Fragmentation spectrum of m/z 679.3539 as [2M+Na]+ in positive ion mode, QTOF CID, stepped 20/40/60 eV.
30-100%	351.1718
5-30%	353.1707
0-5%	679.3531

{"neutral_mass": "328.1821", "formula": "C16H28N2O3S"}
